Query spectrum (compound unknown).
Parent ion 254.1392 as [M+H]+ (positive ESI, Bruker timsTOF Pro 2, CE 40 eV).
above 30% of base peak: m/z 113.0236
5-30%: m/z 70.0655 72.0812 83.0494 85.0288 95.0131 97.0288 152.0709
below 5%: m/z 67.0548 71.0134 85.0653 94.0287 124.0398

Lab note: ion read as [M+H]+, so M = 254.1392 - 1.0073 = 253.1319 Da.
How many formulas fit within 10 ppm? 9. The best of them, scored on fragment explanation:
C13H19NO4 +2.0 ppm, 100%
C11H21F2NOS +2.9 ppm, 70%
C8H20ClN5O2 +5.4 ppm, 64%
C7H20N5O3P +6.1 ppm, 30%
C11H16FN5O -7.8 ppm, 46%
Under C13H19NO4, m/z 97.0288 reads as C5H5O2+; under C11H21F2NOS it has no valid formula.
Fragment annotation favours C13H19NO4, with a +2.0 ppm error and RDBE of 5.
Fragments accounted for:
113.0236 C5H5O3+, loss of C8H15NO
97.0288 C5H5O2+, loss of C8H15NO2
95.0131 C5H3O2+, loss of C8H17NO2
85.0288 C4H5O2+, loss of C9H15NO2
72.0812 C4H10N+, loss of C9H10O4
Q: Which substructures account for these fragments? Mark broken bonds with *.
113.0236 *C(=O)C1CC1C(=O)O
97.0288 *C(=O)C1CC1C(*)=O
95.0131 *C(=O)C1CC1C(*)=O
85.0288 *C1CC1C(=O)O
Best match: O=C(O)C1CC1C(=O)N(CC1CCOC1)C1CC1 [C13H19NO4]
